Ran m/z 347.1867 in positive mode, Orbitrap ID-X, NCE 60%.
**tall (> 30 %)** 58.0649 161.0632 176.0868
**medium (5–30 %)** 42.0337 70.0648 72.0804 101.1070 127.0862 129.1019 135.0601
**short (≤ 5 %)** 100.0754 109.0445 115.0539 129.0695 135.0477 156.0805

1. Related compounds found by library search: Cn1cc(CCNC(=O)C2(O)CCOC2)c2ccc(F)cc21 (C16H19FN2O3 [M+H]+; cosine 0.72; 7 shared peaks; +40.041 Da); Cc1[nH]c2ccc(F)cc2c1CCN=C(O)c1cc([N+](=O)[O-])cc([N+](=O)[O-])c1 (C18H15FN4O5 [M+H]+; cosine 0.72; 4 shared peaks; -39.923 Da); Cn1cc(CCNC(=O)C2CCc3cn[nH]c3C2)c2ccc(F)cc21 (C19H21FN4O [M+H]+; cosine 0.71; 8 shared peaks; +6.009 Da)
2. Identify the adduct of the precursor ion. [M+H]+
3. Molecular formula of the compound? C18H23FN4O2
4. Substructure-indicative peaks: 109.0445 = fluorobenzyl
5. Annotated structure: CC1CN(C(=O)NCCc2cn(C)c3cc(F)ccc23)CC(=O)N1C
